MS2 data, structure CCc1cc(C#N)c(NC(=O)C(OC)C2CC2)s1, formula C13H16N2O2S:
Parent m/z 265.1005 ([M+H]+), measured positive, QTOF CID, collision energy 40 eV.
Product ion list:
- big peaks (> 30 %): 124.0224 [C6H6NS+], 148.0097 [C7H4N2S+], 151.0327 [C7H7N2S+], 163.0346 [C8H7N2S+]
- mid-size peaks (5–30 %): 85.0666 [C5H9O+], 113.0605 [C6H9O2+], 143.0608, 150.0254 [C7H6N2S+], 156.0687, 157.0783, 171.0914, 175.0316 [C9H7N2S+], 177.0495 [C9H9N2S+], 179.0280 [C8H7N2OS+], 189.0492 [C10H9N2S+], 203.0657 [C11H11N2S+]
